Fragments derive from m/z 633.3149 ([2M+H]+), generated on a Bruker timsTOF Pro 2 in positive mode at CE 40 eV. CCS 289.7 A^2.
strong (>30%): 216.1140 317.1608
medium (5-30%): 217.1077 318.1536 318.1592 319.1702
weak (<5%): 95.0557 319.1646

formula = C16H20N4O3
precursor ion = C32H41N8O6+
smiles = CCc1cc(=O)[nH]c(-c2cccc(NC(=O)C(N)COC)c2)n1
